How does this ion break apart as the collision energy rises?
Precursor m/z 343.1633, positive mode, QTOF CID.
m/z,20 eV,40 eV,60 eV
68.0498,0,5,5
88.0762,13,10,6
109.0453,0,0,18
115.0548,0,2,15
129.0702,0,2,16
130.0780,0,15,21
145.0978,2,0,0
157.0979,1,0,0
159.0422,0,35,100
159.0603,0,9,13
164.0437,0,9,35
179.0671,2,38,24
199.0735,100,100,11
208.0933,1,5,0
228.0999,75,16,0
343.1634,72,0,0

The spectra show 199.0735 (C11H10F3+) as the strongest signal at low energy, with 159.0422 (C8H6F3+) taking its place at high energy.
1. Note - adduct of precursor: [M+H]+
2. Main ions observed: 228.0999 C12H13F3N+, 199.0735 C11H10F3+, 179.0671 C11H9F2+, 164.0437 C10H6F2+, 159.0603 C11H8F+, 159.0422 C8H6F3+, 130.0780 C10H10+, 129.0702 C10H9+
3. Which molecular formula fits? C17H21F3N2O2
4. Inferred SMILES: C1COCCN1C(=O)CNC(c1cccc(C(F)(F)F)c1)C1CC1
